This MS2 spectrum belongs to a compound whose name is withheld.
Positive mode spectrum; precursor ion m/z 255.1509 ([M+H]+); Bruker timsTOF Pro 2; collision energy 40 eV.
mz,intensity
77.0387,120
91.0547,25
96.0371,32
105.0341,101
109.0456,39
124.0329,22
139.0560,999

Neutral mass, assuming [M+H]+: 255.1509 - 1.0073 = 254.1436 Da.
10 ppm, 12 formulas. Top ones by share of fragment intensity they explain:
C13H19FN2O2 +2.2 ppm, 100%
C13H22N2OS -6.5 ppm, 97%
C16H18N2O +6.7 ppm, 93%
C6H16F2N8O +8.3 ppm, 91%
Result: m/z 109.0456 explained (C7H6F+, C13H19FN2O2); not explained (C13H22N2OS).
Best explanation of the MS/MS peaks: C13H19FN2O2 (+2.2 ppm, RDBE 5).
Fragment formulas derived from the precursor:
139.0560 C8H8FO+, loss of C5H12N2O
109.0456 C7H6F+, loss of C6H14N2O2; fluorobenzyl
96.0371 C6H5F+, loss of C7H15N2O2
77.0387 C6H5+, loss of C7H15FN2O2; phenyl
Bond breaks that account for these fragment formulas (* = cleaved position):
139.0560 *Cc1ccc(OC)c(F)c1
109.0456 *Cc1ccc(*)c(F)c1
96.0371 *c1ccc(*)c(F)c1
The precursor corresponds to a C13H19FN2O2 species with structure COc1ccc(CN(C)C(=O)NC(C)C)cc1F.
